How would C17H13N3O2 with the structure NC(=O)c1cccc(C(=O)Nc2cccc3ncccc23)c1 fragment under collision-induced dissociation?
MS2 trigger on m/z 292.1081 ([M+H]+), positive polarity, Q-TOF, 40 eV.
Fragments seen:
+++ [over 30%]: 120.045, 144.069, 146.061, 148.040, 221.071. ++ [5 to 30%]: 92.049, 103.018, 117.058, 247.087, 275.083. + [up to 5%]: 75.023, 204.083.
Ion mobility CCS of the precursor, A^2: 174.7
